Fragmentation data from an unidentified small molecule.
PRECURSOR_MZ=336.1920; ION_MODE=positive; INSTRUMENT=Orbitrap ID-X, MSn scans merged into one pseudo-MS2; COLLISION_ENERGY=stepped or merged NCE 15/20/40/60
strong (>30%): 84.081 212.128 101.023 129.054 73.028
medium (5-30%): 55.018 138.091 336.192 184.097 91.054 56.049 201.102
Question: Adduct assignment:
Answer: [M+H]+
Question: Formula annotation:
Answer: C17H25N3O4
Question: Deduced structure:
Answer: CCOC(=O)CCC(=O)N1CCCC(Oc2nc(C)cc(C)n2)C1
